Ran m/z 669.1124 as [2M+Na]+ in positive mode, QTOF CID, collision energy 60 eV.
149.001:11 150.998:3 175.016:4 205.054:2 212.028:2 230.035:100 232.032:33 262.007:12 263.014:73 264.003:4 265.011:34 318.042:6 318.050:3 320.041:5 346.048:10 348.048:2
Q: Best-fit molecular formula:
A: C13H14ClN5OS
Q: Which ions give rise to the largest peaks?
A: 149.001 C9H2NaO+
Q: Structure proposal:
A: Cn1nnnc1SC1CCCN(c2ccccc2Cl)C1=O
